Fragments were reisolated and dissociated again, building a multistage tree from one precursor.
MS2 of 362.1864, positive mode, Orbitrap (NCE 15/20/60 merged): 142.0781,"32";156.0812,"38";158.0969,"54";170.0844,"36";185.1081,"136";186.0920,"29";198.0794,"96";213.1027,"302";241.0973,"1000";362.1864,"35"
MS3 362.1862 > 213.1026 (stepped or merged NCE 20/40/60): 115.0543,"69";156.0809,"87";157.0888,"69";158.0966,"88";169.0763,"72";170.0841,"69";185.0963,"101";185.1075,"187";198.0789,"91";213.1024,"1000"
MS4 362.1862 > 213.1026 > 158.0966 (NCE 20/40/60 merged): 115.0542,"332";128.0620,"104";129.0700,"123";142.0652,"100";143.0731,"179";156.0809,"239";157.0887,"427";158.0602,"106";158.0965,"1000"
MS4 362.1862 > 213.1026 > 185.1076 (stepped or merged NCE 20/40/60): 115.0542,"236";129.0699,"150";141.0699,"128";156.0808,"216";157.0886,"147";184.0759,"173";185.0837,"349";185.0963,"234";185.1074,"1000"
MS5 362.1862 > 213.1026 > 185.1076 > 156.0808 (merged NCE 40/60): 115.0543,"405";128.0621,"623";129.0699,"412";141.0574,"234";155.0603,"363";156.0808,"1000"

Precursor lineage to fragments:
C22H24N3O2+ -(C9H11NO)-> C13H13N2O+ -(C2HNO)-> C11H12N+
C22H24N3O2+ -(C9H11NO)-> C13H13N2O+ -(CO)-> C12H13N2+ -(CH3N)-> C11H10N+
{"adduct": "[M+H]+", "formula": "C22H23N3O2", "smiles": "CCN(C(=O)Cn1nc(-c2ccc(C)c(C)c2)ccc1=O)c1ccccc1"}
